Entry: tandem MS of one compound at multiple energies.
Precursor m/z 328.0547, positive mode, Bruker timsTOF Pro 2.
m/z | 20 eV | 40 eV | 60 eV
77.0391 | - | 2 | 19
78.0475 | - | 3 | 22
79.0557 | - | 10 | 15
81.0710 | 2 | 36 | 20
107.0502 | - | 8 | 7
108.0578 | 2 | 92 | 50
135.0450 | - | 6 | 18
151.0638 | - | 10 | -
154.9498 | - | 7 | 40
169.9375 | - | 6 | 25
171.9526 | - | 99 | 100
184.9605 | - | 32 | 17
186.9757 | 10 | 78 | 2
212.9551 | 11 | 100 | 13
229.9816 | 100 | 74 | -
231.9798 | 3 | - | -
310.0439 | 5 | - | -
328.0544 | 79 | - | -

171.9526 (C6H5BrO+) becomes the base peak at high energy, while 229.9816 (C8H9BrNO2+) holds that role at low energy.
{"adduct": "[M+H]+", "fragments": "229.9816 C8H9BrNO2+; 212.9551 C8H6BrO2+; 186.9757 C7H8BrO+; 184.9605 C7H6BrO+; 171.9526 C6H5BrO+; 169.9375 C6H3BrO+; 154.9498 C6H4Br+; 135.0450 C8H7O2+", "formula": "C14H18BrNO3", "smiles": "COc1ccc(Br)c(C(=O)NC2CCC(O)CC2)c1"}
